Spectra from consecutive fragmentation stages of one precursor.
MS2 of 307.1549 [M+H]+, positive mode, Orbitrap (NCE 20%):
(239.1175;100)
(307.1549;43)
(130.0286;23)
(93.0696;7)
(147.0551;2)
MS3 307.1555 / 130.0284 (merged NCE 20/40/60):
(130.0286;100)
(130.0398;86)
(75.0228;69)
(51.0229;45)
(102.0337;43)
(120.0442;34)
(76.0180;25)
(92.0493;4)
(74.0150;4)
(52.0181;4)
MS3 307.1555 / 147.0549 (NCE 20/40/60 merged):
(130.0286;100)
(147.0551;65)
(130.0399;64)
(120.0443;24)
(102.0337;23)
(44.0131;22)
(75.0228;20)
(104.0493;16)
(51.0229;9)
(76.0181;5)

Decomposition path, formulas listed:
C18H19N4O+, minus C10H15N3 gives C8H4NO+
C18H19N4O+, minus C10H12N2 gives C8H7N2O+
{"formula": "C18H18N4O", "smiles": "C1C2CCC(CC1n1cccn1)N2C(=O)c1cccc(C#N)c1"}
